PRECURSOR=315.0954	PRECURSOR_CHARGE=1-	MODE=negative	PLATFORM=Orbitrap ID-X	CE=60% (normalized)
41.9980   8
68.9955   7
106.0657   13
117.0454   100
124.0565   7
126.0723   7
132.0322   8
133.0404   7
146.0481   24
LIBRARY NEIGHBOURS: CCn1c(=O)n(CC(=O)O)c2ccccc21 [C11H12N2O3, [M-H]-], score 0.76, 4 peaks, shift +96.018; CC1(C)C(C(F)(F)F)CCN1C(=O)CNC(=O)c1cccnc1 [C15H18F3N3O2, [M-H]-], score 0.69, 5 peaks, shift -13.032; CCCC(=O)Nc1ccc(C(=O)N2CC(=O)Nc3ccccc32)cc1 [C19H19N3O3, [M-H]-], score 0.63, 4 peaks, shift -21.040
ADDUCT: [M-H]-
FORMULA: C14H15F3N2O3
PRECURSOR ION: C14H14F3N2O3-
FRAGMENTS: 146.0481 C8H6N2O-; 117.0454 C7H5N2-; 106.0657 C7H8N-
DIAGNOSTIC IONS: 41.9980 = cyanate
GROUPS: carboxylic acid; amide; pyridine; pyrrolidine; trifluoromethyl
SMILES: CC1(C)C(C(F)(F)F)CCN1C(=O)c1ccnc(C(=O)O)c1
